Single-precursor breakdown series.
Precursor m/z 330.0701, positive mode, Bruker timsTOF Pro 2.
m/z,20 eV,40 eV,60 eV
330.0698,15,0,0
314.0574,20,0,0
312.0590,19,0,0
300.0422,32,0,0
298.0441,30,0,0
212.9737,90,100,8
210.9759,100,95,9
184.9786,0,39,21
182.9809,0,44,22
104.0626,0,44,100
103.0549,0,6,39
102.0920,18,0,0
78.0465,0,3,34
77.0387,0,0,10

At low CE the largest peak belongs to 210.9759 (C9H8BrO+); by high CE, 104.0626 (C8H8+) is largest.
{"adduct": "[M+H]+", "formula": "C14H20BrNO3", "smiles": "Cc1cc(C)c(Br)c(C(=O)N(C)CC(O)COC)c1"}
